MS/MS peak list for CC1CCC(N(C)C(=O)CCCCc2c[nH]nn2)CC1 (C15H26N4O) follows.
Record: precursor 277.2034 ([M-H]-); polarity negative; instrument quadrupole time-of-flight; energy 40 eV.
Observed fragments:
m/z  int
150.0671  100
94.0406  28
81.0333  15
277.2066  6
108.0444  5
66.0344  4
83.0501  3
108.0566  3
181.1060  3
126.0918  2
123.0561  2
